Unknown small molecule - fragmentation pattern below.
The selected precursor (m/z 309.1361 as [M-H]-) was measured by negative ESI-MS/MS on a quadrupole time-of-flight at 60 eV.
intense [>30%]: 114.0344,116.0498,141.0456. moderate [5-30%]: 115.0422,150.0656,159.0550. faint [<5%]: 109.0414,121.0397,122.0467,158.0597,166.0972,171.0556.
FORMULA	C17H18N4O2
SMILES	Cc1noc(C2CCN(C(=O)c3cccc4cc[nH]c34)CC2)n1
